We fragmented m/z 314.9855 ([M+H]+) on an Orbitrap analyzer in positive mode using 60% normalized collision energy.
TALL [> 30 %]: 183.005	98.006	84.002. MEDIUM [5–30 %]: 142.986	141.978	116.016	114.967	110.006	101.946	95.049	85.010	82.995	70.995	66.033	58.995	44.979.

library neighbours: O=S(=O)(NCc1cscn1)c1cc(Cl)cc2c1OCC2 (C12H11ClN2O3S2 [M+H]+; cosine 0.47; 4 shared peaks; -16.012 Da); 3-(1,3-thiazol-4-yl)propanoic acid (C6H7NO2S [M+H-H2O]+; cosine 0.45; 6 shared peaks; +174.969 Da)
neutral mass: 313.9788
formula: C10H10N4S4
smiles: Cc1nnc(SCC#CCSc2nnc(C)s2)s1
